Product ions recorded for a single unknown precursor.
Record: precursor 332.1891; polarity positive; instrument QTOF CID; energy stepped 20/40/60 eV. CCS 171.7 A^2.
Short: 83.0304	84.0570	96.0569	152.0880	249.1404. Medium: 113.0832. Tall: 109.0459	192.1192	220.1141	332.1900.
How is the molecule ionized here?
[M+H]+
Formula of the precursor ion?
C17H23FN5O+
What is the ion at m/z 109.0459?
C7H6F+
Predicted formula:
C17H22FN5O
What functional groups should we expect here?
amide, tertiary amine, benzene ring, piperidine, aryl fluoride
What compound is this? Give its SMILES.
Cn1cnnc1CNC(=O)C1CCCN(Cc2cccc(F)c2)C1
